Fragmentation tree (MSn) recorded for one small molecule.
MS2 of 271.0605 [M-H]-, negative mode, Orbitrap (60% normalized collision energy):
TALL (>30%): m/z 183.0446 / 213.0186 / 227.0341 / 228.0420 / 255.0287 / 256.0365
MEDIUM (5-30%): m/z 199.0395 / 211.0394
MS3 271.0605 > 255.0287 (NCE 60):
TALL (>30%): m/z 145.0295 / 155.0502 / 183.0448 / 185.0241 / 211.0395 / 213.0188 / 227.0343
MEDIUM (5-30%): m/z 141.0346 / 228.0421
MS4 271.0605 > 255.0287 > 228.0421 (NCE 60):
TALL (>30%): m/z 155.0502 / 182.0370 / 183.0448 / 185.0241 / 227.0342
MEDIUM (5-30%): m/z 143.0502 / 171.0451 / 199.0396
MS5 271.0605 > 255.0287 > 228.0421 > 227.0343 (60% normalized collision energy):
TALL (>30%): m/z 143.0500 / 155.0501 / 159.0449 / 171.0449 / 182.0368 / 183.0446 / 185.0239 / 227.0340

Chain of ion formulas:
C15H11O5- -(CH4)-> C14H7O5-
1. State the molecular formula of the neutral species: C15H12O5
2. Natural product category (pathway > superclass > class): Shikimates and Phenylpropanoids / Coumarins
3. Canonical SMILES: COc1cc(O)c2c(=O)oc3cc(O)cc(C)c3c2c1
4. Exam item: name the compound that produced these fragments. Alternariol monomethyl ether
5. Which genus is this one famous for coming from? Alternaria
